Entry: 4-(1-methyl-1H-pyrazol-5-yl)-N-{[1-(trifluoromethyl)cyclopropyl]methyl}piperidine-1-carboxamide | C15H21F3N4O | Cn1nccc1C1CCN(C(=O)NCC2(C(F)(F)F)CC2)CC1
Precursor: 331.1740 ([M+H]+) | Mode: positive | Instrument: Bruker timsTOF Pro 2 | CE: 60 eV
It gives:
77.020  156 "C3H3F2+"
82.066  157 "C5H8N+"
83.030  207 "C5H4F+"
83.061  318 "C4H7N2+"
84.081  963 "C5H10N+"
94.066  180 "C6H8N+"
95.061  999 "C5H7N2+"
103.036  230 "C5H5F2+"
106.065  150 "C7H8N+"
107.060  196 "C6H7N2+"
108.081  141 "C7H10N+"
109.076  308 "C6H9N2+"
121.077  599
133.076  173 "C8H9N2+"
135.092  138 "C8H11N2+"
166.134  409 "C9H16N3+"
